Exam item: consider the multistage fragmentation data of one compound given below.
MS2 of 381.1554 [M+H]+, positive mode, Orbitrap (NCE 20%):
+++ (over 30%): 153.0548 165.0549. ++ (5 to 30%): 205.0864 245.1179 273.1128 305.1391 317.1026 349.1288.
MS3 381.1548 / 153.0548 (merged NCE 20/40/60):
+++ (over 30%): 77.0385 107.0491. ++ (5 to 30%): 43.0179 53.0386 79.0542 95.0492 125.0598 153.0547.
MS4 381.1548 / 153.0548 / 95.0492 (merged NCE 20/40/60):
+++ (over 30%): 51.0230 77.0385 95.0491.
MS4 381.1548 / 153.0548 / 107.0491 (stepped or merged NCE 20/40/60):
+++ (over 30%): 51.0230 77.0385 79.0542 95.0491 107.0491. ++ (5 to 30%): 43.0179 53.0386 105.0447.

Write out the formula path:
C19H25O8+, minus C11H16O5 gives C8H9O3+, minus C2H2O2 gives C6H7O+
C19H25O8+, minus C11H16O5 gives C8H9O3+, minus CH2O2 gives C7H7O+
Predicted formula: C19H24O8
Molecule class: Benzenoids > Benzene and substituted derivatives > Benzoic acids and derivatives
Annotation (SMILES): COC(=O)c1c(C)cc(O)c(C)c1OC1C(=O)C(C)=C(O)C(O)C1(C)OC
Name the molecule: methyl 2-(4,5-dihydroxy-6-methoxy-3,6-dimethyl-2-oxocyclohex-3-en-1-yl)oxy-4-hydroxy-3,6-dimethylbenzoate
In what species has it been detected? Penicillium roseopurpureum
